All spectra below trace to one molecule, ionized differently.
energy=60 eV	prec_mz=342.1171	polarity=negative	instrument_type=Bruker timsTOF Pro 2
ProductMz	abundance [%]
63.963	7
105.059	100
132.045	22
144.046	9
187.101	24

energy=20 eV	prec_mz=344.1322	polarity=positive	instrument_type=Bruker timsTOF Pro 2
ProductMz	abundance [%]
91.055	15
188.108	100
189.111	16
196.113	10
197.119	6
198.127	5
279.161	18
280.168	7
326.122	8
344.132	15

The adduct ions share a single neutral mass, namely 343.1244 from 342.1171 as [M-H]-; 343.1249 from 344.1322 as [M+H]+.
Assigned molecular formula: C19H21NO3S. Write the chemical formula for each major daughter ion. from the [M+H]+ precursor, 326.122 C19H20NO2S+; 188.108 C12H14NO+; 91.055 C7H7+. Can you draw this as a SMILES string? c1ccccc1CS(=O)(=O)Cc1cccc(NC(=O)C2CC2C)c1. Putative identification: 2-methyl-N-[3-(phenylmethanesulfonylmethyl)phenyl]cyclopropane-1-carboxamide.
